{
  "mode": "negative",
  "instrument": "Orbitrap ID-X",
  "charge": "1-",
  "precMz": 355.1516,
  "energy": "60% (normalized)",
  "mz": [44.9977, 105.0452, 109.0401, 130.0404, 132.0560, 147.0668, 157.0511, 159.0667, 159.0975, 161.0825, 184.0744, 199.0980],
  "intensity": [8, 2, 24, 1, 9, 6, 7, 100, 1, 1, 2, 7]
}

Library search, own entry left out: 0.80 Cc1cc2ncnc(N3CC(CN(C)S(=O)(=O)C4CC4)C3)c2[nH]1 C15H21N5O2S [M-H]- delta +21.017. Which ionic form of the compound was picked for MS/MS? [M+HCOO]-. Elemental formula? C16H18N6O. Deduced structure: Cc1ccc(=O)n(CC2CN(c3ncnc4cc(C)[nH]c34)C2)n1.
